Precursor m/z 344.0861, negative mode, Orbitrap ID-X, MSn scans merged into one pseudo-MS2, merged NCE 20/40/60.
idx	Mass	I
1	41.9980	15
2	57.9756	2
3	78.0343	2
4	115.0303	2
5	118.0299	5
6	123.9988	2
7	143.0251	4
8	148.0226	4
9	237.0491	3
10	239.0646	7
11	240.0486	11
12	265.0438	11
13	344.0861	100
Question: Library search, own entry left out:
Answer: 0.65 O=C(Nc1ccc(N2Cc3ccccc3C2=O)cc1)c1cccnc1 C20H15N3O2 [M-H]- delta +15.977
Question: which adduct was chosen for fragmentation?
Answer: [M-H]-
Question: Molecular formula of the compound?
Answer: C20H15N3OS
Question: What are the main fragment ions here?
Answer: 265.0438 C15H9N2OS-; 239.0646 C14H11N2S-; 148.0226 C8H6NS-; 118.0299 C7H4NO-; 41.9980 CNO-
Question: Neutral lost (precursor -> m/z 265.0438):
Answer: C5H5N
Question: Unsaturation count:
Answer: 15
Question: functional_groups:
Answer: amide; benzene ring; pyridine; thiazole
Question: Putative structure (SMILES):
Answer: Cc1ccc2nc(-c3ccc(NC(=O)c4cccnc4)cc3)sc2c1
Question: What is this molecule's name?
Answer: N-[4-(6-methyl-1,3-benzothiazol-2-yl)phenyl]pyridine-3-carboxamide
